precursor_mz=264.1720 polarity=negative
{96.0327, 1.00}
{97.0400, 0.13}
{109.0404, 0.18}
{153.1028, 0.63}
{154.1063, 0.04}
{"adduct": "[M-H]-", "formula": "C14H23N3O2", "fragments": "153.1028 C8H13N2O-, 109.0404 C5H5N2O-, 96.0327 C4H4N2O-", "smiles": "CC(C)Cn1[nH]c(CC(=O)NC2CCCC2)cc1=O", "name": "N-cyclopentyl-2-[1-(2-methylpropyl)-5-oxo-2,5-dihydro-1H-pyrazol-3-yl]acetamide", "instrument": "Bruker timsTOF Pro 2", "collision_energy": "40 eV", "ccs": "247.2"}
